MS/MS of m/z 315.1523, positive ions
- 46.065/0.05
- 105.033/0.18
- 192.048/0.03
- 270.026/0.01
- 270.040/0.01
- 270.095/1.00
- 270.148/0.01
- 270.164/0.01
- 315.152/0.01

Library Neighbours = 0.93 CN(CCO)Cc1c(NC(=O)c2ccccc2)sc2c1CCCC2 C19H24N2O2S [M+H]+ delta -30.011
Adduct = [M+H]+
Formula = C18H22N2OS
Diagnostic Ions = 105.033 = benzoyl
Groups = amide, tertiary amine, benzene ring, thiophene
Smiles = CN(C)Cc1sc2c(c1NC(=O)c1ccccc1)CCCC2
Instrument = Orbitrap ID-X
Collision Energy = 20% (normalized)
